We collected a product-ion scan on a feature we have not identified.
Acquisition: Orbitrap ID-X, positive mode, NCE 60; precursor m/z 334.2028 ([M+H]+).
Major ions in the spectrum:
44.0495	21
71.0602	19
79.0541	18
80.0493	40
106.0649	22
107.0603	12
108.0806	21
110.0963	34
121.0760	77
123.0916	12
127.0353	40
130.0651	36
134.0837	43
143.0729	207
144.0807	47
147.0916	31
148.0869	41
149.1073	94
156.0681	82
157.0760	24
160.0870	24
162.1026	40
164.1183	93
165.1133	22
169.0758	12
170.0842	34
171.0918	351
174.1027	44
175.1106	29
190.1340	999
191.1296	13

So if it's [M+H]+, the molecule itself is 334.2028 - 1.0073 = 333.1955 Da.
Candidates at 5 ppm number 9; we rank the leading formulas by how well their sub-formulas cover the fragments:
C20H23N5 +0.5 ppm, 98%
C17H24FN5O -2.9 ppm, 98%
C19H28ClN3 -5.0 ppm, 97%
C12H27N7O2S +2.5 ppm, 20%
Coverage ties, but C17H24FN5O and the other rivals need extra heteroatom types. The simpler C20H23N5 is right (+0.5 ppm; RDBE 12).
Explained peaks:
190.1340 C11H16N3+, loss of C9H8N2
174.1027 C10H12N3+, loss of C10H12N2
171.0918 C11H11N2+, loss of C9H13N3
164.1183 C9H14N3+, loss of C11H10N2
156.0681 C10H8N2+, loss of C10H16N3
149.1073 C9H13N2+, loss of C11H11N3
121.0760 C7H9N2+, loss of C13H15N3
With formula C20H23N5, the structure that explains the spectrum is Cc1nc(C)c(C)c(N2CCN(c3ccnc4ccccc34)CC2)n1.
